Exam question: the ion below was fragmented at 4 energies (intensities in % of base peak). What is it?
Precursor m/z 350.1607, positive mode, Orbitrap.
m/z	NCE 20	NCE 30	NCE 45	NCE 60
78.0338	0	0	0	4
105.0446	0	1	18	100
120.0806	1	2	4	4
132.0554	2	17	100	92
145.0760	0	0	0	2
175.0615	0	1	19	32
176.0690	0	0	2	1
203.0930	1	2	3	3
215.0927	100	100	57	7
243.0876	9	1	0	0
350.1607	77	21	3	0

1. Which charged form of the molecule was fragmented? [M+H]+
2. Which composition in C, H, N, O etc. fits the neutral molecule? C19H19N5O2
3. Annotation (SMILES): Cc1ccccc1NC(=O)Cn1nc(-c2cccnc2)n(C2CC2)c1=O
